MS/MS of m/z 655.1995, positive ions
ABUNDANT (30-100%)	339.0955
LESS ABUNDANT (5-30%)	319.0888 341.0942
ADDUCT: [2M+Na]+
NEUTRAL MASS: 316.1057
FORMULA: C14H18F2N2O2S
PRECURSOR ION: C28H36F4N4NaO4S2+
FRAGMENTS: 319.0888 C14H17FN2NaO2S+
INSTRUMENT: Bruker timsTOF Pro 2
COLLISION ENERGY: stepped 20/40/60 eV
CCS: 239.3
